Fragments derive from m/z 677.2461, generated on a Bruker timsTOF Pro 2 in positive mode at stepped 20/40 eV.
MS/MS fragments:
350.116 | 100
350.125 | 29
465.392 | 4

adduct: [2M+Na]+
formula: C16H19F2NO4
precursor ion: C32H38F4N2NaO8+
